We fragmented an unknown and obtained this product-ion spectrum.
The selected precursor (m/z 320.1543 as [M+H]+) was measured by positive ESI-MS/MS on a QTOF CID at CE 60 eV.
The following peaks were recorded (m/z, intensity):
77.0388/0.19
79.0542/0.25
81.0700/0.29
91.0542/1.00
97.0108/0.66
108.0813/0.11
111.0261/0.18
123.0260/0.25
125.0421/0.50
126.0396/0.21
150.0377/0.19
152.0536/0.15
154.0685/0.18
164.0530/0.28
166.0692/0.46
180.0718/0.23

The [M+H]+ assignment implies a neutral mass of 320.1543 - 1.0073 = 319.1470 Da.
10 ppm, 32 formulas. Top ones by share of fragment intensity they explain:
C15H21N5OS +1.1 ppm, 96%
C12H22FN5O2S -2.5 ppm, 96%
C13H26N3O2PS -4.1 ppm, 96%
Fragment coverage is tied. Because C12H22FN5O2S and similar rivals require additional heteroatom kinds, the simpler C15H21N5OS is chosen (+1.1 ppm; RDBE 8).
Here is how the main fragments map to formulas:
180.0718 C9H12N2S+, loss of C6H10N3O
166.0692 C9H12NS+, loss of C6H10N4O
164.0530 C9H10NS+, loss of C6H12N4O
150.0377 C8H8NS+, loss of C7H14N4O
125.0421 C7H9S+, loss of C8H13N5O
123.0260 C7H7S+, loss of C8H15N5O
97.0108 C5H5S+, loss of C10H17N5O
81.0700 C6H9+, loss of C9H13N5OS
79.0542 C6H7+, loss of C9H15N5OS
Q: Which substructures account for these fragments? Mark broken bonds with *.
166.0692 *CC1CCCc2sc(C)nc21
164.0530 *CC1CCCc2sc(C)nc21
150.0377 *C1CCCc2sc(C)nc21
Assigned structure Cc1nc2c(s1)CCCC2CN(C)C(=O)C(C)n1cncn1; molecular formula C15H21N5OS.
No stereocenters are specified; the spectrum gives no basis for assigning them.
